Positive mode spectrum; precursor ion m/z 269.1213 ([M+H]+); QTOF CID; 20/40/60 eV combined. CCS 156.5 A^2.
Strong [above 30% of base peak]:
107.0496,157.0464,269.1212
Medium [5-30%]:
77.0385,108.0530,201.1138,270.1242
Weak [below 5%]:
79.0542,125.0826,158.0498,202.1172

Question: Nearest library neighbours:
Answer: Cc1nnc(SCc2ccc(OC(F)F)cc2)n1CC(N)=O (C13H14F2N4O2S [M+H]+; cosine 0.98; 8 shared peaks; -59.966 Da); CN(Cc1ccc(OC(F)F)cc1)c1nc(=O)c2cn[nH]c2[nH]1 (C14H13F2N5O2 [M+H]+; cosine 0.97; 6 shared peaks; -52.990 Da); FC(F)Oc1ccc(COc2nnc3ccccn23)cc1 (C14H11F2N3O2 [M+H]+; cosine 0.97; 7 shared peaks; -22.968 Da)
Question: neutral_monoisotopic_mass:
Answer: 268.1136
Question: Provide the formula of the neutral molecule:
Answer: C12H14F2N4O
Question: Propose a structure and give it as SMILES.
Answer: Cc1nc(NCc2ccc(OC(F)F)cc2)n(C)n1
